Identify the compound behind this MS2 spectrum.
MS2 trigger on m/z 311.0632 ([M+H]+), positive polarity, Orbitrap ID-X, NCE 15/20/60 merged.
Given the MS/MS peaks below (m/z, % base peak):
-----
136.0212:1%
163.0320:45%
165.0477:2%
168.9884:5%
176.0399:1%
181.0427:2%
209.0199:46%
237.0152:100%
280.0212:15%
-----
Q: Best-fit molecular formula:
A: C12H14N4O2S2
Q: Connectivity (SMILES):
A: CNC(=O)NC(=O)CSc1ncnc2sc(C)c(C)c12
